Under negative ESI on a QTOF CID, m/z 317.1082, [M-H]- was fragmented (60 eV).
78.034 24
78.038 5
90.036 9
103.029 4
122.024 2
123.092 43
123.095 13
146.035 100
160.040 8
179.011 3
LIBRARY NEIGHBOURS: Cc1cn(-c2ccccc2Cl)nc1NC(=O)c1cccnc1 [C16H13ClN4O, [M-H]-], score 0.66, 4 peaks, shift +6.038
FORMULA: C15H18N4O2S
FRAGMENTS: 146.035 C7H4N3O-; 78.034 C5H4N-
SMILES: O=C(CSc1nnc(-c2ccncc2)o1)NC1CCCCC1
